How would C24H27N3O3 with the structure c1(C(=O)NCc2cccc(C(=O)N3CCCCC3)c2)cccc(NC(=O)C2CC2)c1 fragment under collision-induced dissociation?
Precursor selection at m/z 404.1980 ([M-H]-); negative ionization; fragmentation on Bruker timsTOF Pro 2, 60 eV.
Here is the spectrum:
	84.045|999
	92.051|787
	104.050|135
	160.077|325
	175.050|56
	188.107|253
	213.067|69
	404.196|67
